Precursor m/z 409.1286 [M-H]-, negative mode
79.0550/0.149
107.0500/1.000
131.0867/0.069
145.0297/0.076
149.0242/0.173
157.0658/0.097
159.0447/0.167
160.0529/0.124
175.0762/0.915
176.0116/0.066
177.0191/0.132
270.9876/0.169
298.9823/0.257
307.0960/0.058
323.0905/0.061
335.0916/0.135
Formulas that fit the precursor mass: C21H24F2O4S (-1.1 ppm), C11H29Cl2N6O4P (-1.5 ppm), C23H22O7 (-1.6 ppm), C14H27ClF3N2O4P (+2.4 ppm); 99 CHNOPSFCl formulas within 5 ppm. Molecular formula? C23H22O7. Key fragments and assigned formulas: 175.0762 C11H11O2-, 149.0242 C8H5O3-, 107.0500 C7H7O-. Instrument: Orbitrap ID-X. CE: 60% (normalized).
